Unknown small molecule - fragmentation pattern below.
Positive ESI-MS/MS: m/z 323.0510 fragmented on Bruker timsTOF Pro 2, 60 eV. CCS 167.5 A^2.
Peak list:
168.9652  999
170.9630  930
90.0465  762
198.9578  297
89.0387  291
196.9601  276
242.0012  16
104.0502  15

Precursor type [M+H]+; M(neutral) = 323.0510 - 1.0073 = 322.0437 Da.
Elemental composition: C13H15BrN4O, +2.5 ppm, RDBE 8.
The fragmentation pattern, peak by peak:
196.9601 C8H6BrO+, loss of C5H10N4
168.9652 C7H6Br+, loss of C6H10N4O
90.0465 C7H6+, loss of C6H10BrN4O
89.0387 C7H5+, loss of C6H11BrN4O
Pretty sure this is C(=O)(NCCn1cnnc1C)c1cccc(Br)c1C - formula checks out as C13H15BrN4O.
